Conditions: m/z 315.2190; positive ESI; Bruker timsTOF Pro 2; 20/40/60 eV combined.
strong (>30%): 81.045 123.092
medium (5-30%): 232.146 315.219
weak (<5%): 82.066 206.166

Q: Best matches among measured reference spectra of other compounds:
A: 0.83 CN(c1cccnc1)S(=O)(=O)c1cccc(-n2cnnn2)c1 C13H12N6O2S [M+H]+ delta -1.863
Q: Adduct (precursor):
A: [M+H]+
Q: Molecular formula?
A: C18H26N4O
Q: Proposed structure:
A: Cc1cccc(OC2CCN(Cc3cnn(C(C)C)c3)CC2)n1
